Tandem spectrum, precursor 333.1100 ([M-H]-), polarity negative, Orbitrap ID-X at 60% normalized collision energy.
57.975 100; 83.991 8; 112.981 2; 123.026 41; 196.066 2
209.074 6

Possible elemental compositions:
C17H22N2OS2 (-0.2 ppm), C11H21F3N2O4S (-0.4 ppm), C13H19FN2O7 (-1.1 ppm), C12H25F2O4PS (-1.9 ppm), C13H22ClF3O4 (+4.2 ppm); 39 CHNOPSFCl formulas within 5 ppm
MolecularFormula:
C17H22N2OS2
2D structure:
O=C1C(CSCc2ccccc2)NC(=S)N1C1CCCCC1
